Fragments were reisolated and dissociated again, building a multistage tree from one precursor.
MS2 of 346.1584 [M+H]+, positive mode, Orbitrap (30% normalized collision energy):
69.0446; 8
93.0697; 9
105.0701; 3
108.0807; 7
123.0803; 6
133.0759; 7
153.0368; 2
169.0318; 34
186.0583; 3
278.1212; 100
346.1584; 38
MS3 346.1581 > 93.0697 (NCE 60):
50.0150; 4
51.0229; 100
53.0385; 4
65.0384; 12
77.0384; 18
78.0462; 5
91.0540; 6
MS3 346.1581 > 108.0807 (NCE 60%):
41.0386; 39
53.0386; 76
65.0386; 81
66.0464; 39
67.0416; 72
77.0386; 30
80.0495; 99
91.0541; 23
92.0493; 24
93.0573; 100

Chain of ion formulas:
C18H24N3O2S+ -(C11H15N3O2S)-> C7H9+
C18H24N3O2S+ -(C11H14N2O2S)-> C7H10N+
Give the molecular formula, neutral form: C18H23N3O2S
Please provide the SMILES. Cc1ccc(S(=O)(=O)N2C3CCC2CC(n2ccnc2)C3)c(C)c1
